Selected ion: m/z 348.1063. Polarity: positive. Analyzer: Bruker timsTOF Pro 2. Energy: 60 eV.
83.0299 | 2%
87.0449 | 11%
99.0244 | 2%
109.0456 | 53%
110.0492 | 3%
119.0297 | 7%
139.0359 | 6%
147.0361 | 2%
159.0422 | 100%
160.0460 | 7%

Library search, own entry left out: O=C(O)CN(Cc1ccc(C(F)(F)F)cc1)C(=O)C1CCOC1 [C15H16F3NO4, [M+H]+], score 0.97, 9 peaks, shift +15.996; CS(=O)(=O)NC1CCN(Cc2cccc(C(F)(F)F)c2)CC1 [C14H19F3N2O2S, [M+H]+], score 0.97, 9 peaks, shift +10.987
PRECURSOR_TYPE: [M+H]+
Assigned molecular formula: C15H16F3NO5
Annotate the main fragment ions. 159.0422 C8H6F3+; 139.0359 C8H5F2+; 119.0297 C8H4F+; 87.0449 C4H7O2+
Structural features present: carboxylic acid, amide, benzene ring, trifluoromethyl
SMILES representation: O=C(O)CN(Cc1ccc(C(F)(F)F)cc1)C(=O)C1COCCO1
Substance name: 2-[1-(1,4-dioxan-2-yl)-N-{[4-(trifluoromethyl)phenyl]methyl}formamido]acetic acid
